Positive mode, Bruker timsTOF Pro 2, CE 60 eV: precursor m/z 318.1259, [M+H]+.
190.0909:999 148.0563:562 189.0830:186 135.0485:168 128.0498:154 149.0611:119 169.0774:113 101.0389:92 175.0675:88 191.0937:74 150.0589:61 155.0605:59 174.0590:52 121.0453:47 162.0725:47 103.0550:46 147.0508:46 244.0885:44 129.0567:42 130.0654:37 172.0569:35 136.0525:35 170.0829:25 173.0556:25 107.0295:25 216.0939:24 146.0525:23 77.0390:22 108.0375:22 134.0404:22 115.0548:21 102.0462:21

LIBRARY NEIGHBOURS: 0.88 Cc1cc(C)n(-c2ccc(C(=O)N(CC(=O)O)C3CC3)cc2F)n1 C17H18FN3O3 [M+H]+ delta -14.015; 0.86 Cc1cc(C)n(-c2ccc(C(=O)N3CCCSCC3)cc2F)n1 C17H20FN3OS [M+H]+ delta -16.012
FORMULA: C16H16FN3O3
SMILES: Cc1cc(C)n(-c2ccc(C(=O)NC3(C(=O)O)CC3)cc2F)n1
